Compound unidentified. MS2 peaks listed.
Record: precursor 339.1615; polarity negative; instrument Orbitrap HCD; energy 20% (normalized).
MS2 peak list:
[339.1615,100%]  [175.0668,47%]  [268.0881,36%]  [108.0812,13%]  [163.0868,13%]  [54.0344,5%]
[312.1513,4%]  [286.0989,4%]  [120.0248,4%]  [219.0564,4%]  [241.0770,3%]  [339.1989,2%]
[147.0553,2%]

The [M-H]- assignment implies a neutral mass of 339.1615 + 1.0073 = 340.1688 Da.
Mass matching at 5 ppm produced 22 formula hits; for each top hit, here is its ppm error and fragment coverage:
C9H19F3N10O -2.2 ppm, 90%
C12H29N4O3PS -3.0 ppm, 83%
C19H21FN4O -3.4 ppm, 97%
C13H29ClN4O2S -3.5 ppm, 83%
Looks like C19H21FN4O is the answer: fragments fit, -3.4 ppm, RDBE 11.
How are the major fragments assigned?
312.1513 C18H19FN3O-, loss of hydrogen cyanide (CHN)
286.0989 C18H12N3O-, loss of CH8FN
219.0564 C14H7N2O-, loss of C5H13FN2
175.0668 C10H8FN2-, loss of C9H12N2O
163.0868 C9H11N2O-, loss of C10H9FN2
108.0812 C7H10N-, loss of C12H10FN3O
54.0344 C3H4N-, loss of C16H16FN3O
Each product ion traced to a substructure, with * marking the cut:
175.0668 *c1cc(-c2ccc(F)cc2)nn1C
163.0868 *C(=O)NCC#CCN1CCCC1
108.0812 *C#CCN1CCCC1
54.0344 *C#CCN*
The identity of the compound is c1cc(-c2cc(C(=O)NCC#CCN3CCCC3)n(C)n2)ccc1F, formula C19H21FN4O.
